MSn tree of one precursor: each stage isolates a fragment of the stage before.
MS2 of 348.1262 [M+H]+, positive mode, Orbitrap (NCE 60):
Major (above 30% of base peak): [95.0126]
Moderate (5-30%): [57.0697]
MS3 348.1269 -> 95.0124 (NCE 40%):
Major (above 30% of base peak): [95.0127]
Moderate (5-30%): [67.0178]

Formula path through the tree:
C18H22NO4S+ -(C13H19NO2S)-> C5H3O2+
1. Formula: C18H21NO4S
2. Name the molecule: CaCCinh-A01
3. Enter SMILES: CC(C)(C)C1CCc2c(sc(NC(=O)c3ccco3)c2C(=O)O)C1
